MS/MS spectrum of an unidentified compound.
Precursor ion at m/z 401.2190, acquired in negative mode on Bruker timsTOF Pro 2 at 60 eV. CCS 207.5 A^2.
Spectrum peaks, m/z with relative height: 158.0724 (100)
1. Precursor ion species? [M+HCOO]-
2. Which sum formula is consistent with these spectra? C20H28N4O2
3. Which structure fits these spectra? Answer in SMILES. c1cccc(-c2cc(NC(=O)NC3CCC(CO)CC3)n(C(C)C)n2)c1
